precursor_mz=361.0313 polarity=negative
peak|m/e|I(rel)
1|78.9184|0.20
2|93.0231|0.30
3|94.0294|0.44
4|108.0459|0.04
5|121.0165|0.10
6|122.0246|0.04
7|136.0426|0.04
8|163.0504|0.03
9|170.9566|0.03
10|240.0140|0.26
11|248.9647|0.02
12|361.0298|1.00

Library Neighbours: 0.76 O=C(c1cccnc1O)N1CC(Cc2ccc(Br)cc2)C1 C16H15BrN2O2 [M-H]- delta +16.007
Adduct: [M-H]-
Formula: C15H15BrN4O2
Precursor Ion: C15H14BrN4O2-
Fragments: 240.0140 C9H11BrN3-; 122.0246 C6H4NO2-; 108.0459 C6H6NO-; 94.0294 C5H4NO-; 78.9184 Br-
Name: 5-[4-(5-bromopyridin-2-yl)piperazine-1-carbonyl]pyridin-2-ol
Smiles: C1CN(c2ccc(Br)cn2)CCN1C(=O)c1ccc(O)nc1
Instrument: Bruker timsTOF Pro 2
Collision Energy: 40 eV
Ccs: 185.3
